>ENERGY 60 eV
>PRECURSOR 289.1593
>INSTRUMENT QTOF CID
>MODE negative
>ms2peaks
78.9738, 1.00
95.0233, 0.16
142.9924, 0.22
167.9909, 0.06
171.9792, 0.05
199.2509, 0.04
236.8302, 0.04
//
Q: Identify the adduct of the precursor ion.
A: [M-H]-
Q: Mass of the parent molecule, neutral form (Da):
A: 290.1664
Q: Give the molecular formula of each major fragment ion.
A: 142.9924 C4H3N2O2S-, 95.0233 C4H3N2O-, 78.9738 HNO2S-
Q: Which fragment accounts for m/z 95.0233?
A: C4H3N2O-
Q: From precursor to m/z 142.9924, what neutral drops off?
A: C9H22O
Q: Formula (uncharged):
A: C13H26N2O3S
Q: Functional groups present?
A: lactam; sulfonamide
Q: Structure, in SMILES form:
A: CC(C)(C)CS(=O)(=O)NC1CC(=O)N(C(C)(C)C)C1
Q: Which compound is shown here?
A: N-(1-tert-butyl-5-oxopyrrolidin-3-yl)-2,2-dimethylpropane-1-sulfonamide
